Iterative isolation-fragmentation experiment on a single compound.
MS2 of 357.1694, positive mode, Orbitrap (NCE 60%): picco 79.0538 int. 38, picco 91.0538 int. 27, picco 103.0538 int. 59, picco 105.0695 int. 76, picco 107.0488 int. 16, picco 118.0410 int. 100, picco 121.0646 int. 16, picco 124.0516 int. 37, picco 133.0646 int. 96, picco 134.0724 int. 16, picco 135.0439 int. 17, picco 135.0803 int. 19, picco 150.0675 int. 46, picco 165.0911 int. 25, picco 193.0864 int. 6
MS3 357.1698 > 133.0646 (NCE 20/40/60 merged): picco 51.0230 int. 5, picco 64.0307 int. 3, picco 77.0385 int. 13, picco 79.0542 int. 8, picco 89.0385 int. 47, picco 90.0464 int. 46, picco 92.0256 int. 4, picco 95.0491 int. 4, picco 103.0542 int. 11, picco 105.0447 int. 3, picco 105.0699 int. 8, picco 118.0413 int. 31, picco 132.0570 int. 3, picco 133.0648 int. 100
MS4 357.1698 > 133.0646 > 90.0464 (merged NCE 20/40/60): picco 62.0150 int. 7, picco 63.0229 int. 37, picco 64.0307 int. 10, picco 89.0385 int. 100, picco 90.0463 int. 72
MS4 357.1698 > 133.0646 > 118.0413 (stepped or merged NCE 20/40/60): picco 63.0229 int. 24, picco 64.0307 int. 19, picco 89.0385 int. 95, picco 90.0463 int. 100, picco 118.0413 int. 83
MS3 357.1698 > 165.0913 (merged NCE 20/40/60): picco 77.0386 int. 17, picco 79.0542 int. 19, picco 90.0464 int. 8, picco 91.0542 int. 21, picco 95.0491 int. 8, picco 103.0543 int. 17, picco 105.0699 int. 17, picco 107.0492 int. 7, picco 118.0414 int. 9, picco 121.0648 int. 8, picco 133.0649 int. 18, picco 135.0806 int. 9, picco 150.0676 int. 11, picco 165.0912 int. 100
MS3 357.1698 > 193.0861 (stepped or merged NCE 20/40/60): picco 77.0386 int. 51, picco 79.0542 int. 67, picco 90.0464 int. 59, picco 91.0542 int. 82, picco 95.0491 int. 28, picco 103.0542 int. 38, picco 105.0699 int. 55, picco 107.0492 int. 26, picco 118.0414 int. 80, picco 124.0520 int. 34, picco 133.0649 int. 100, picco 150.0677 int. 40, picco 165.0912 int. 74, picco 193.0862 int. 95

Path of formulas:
C21H25O5+ -(C12H16O4)-> C9H9O+ -(C2H3O)-> C7H6+
C21H25O5+ -(C12H16O4)-> C9H9O+ -(CH3)-> C8H6O+
C21H25O5+ -(C11H12O3)-> C10H13O2+
C21H25O5+ -(C10H12O2)-> C11H13O3+
1. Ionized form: [M+H-H2O]+
2. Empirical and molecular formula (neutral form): C21H26O6
3. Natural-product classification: Shikimates and Phenylpropanoids; Lignans
4. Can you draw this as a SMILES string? C=CCc1cc(OC)c(OC(C)C(O)c2ccc(O)c(OC)c2)c(OC)c1
5. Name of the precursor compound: Myrislignan
